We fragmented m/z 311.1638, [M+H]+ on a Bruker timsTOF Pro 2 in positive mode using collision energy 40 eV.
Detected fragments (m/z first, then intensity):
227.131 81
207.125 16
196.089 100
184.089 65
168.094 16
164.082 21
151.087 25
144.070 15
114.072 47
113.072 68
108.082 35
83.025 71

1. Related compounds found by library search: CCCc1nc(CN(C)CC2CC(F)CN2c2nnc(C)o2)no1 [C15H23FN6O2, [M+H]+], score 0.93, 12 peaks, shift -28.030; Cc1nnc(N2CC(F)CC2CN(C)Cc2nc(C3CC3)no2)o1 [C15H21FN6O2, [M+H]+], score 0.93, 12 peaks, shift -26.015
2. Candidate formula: C13H19FN6O2
3. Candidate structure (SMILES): Cc1noc(CN(C)CC2CC(F)CN2c2nnc(C)o2)n1
